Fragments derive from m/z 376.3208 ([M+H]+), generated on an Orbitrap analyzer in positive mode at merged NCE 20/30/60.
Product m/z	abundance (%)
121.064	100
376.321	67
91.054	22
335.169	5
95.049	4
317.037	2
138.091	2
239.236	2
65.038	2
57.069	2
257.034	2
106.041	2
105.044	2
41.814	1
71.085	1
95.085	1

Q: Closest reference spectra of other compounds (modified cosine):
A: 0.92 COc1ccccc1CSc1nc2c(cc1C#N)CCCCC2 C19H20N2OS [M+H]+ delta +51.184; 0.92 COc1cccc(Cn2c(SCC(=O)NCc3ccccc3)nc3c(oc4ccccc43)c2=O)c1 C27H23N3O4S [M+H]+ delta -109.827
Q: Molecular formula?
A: C24H41NO2
Q: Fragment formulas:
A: 121.064 C8H9O+; 95.049 C6H7O+; 91.054 C7H7+
Q: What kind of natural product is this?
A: Fatty acids; Fatty amides; N-acyl amines
Q: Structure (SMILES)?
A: CCCCCCCCCCCCCCCC(=O)NCc1cccc(OC)c1
Q: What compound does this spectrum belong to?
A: N-(3-Methoxybenzyl)palmitamide
Q: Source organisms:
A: Lepidium meyenii
